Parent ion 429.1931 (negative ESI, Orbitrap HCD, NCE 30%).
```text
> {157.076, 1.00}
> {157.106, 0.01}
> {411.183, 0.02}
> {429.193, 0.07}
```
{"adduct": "[M-H]-", "formula": "C25H26N4O3", "fragments": "157.076 C10H9N2-", "rdbe": "15", "smiles": "c1ccccc1C1C(=C(O)c2cnn(-c3ccccc3)c2C)C(=O)C(=O)N1CCN(C)C"}
